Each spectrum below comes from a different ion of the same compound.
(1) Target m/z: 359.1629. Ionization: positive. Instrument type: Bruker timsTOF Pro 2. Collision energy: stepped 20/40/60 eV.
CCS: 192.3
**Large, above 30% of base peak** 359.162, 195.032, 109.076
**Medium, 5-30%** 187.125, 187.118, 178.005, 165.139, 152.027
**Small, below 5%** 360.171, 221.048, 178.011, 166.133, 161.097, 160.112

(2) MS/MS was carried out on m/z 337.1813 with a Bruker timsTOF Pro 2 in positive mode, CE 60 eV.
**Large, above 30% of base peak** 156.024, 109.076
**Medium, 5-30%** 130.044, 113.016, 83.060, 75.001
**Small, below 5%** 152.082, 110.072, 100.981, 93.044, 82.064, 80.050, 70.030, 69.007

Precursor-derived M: 336.1737 from 359.1629 as [M+Na]+, 336.1740 from 337.1813 as [M+H]+.
Neutral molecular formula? C15H24N6OS
Assign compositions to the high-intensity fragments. from the [M+H]+ precursor, 156.024 C5H6N3OS+; 130.044 C4H8N3S+; 113.016 C4H5N2S+; 109.076 C6H9N2+; 83.060 C4H7N2+
Can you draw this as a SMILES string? CCc1nnc(NC(=O)NC(C)c2cn(C(C)(C)C)nc2C)s1
